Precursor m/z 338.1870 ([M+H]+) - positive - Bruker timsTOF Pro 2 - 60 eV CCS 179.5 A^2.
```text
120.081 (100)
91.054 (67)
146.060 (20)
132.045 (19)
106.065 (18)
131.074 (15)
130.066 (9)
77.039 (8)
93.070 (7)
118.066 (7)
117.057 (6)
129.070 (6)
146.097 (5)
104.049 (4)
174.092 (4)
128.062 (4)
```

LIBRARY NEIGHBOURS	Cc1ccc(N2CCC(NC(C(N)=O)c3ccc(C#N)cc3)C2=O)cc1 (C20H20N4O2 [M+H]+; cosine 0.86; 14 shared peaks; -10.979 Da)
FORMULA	C20H23N3O2
DIAGNOSTIC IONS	91.054 = benzyl/tropylium, 77.039 = phenyl
GROUPS	amide, aniline nitrogen, benzene ring
NAME	N-[3-({2-[(2-methylphenyl)amino]acetamido}methyl)phenyl]cyclopropanecarboxamide
SMILES	c1ccc(C)c(NCC(=O)NCc2cccc(NC(=O)C3CC3)c2)c1
